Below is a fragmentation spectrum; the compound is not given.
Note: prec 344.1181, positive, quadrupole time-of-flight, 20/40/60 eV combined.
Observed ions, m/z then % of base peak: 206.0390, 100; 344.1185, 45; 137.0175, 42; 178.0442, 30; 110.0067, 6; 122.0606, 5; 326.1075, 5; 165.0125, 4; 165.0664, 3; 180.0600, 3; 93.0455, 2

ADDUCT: [M+H]+
FORMULA: C16H17N5O2S
SMILES: COc1ccnc(CNC(=O)c2sc3nc(C)nc(N)c3c2C)c1
